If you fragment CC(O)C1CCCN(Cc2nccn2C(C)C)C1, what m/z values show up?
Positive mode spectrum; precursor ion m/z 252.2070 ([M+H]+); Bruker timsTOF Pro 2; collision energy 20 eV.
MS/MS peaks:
strong (>30%): 142.123 252.208 123.092
medium (5-30%): 111.092 81.045
